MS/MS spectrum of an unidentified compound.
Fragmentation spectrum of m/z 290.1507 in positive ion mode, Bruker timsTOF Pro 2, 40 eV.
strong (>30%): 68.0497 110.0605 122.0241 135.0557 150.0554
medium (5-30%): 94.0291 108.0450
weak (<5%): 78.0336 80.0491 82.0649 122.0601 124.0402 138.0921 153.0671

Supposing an [M+H]+ ion, M works out to 290.1507 - 1.0073 = 289.1434 Da.
The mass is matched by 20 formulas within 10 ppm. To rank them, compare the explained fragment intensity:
C8H16FN9O2 +8.0 ppm, 99%
C15H19N3O3 +2.7 ppm, 98%
C9H20N7O2P +6.3 ppm, 98%
C10H20ClN7O +5.7 ppm, 88%
C8H19N9OS +0.3 ppm, 53%
Equal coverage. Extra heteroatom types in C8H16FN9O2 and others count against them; C15H19N3O3 stands (+2.7 ppm, RDBE 8).
Fragments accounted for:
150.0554 C8H8NO2+, loss of C7H12N2O
135.0557 C7H7N2O+, loss of C8H13NO2
122.0241 C6H4NO2+, loss of C9H16N2O
110.0605 C6H8NO+, loss of C9H12N2O2
108.0450 C6H6NO+, loss of C9H14N2O2
94.0291 C5H4NO+, loss of C10H16N2O2
68.0497 C4H6N+, loss of C11H14N2O3
This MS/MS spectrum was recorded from CCOc1ncccc1C(=O)N(C)Cc1c(C)noc1C, which has the formula C15H19N3O3.
